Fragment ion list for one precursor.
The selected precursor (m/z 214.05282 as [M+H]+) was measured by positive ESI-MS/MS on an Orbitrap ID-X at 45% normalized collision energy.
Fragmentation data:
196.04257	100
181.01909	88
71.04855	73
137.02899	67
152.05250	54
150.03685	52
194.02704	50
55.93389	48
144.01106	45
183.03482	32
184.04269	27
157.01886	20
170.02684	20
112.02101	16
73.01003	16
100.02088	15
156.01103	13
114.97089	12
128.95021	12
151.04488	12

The [M+H]+ assignment implies a neutral mass of 214.05282 - 1.0073 = 213.0455 Da.
For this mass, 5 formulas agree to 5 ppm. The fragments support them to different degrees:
C9H11NO3S -2.0 ppm, 91%
C10H4FN5 +2.2 ppm, 13%
C7H5F2N5O -3.2 ppm, 45%
With C9H11NO3S, the peak at m/z 137.02899 becomes C7H7NS+; with C7H5F2N5O it stays unassigned.
Taking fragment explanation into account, C9H11NO3S ranks highest (-2.0 ppm; RDBE 5).
Observed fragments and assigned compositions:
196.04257 C9H10NO2S+, loss of water (H2O)
184.04269 C8H10NO2S+, loss of formaldehyde (CH2O)
183.03482 C8H9NO2S+, loss of CH3O
181.01909 C8H7NO2S+, loss of CH5O
152.05250 C8H10NS+, loss of CH2O3
150.03685 C8H8NS+, loss of CH4O3
144.01106 C5H6NO2S+, loss of C4H6O
137.02899 C7H7NS+, loss of C2H5O3
71.04855 C4H7O+, loss of C5H5NO2S
Interpreted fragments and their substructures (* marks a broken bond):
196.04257 *C(=O)c1sc(C2CCCO2)nc1C
184.04269 *CCC(*)c1nc(C)c(C(=O)O)s1
183.03482 *CCC(*)c1nc(C)c(C(=O)O)s1
181.01909 *C(=O)c1sc(C2CCCO2)nc1*
Identified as 4-methyl-2-(oxolan-2-yl)-1,3-thiazole-5-carboxylic acid (C9H11NO3S); SMILES: Cc1nc(C2CCCO2)sc1C(=O)O
